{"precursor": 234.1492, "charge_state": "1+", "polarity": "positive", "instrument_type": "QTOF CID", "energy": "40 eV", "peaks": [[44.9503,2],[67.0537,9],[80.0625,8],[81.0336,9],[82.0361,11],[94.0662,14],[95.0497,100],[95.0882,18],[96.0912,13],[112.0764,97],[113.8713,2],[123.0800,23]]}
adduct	[M+H-H2O]+
formula	C14H21NO3
smiles	O=C(CC1=CCCCC1)NC1CCCC1C(=O)O
